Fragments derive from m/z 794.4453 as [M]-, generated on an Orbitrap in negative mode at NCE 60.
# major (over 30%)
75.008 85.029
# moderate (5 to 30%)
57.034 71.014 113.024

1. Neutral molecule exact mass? 794.4453
2. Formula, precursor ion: C42H66O14-
3. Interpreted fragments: 113.024 C5H5O3-, 85.029 C4H5O2-, 75.008 C2H3O3-, 71.014 C3H3O2-, 57.034 C3H5O-
4. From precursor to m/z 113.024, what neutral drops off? C37H61O11
5. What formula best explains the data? C42H66O14
6. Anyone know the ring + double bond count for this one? 10
7. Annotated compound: Wedelin
8. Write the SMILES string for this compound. CC1(C)CCC2(C(=O)OC3OC(CO)C(O)C(O)C3O)CCC3(C)C(=CCC4C5(C)CCC(OC6OC(C(=O)O)C(O)C(O)C6O)C(C)(C)C5CCC43C)C2C1
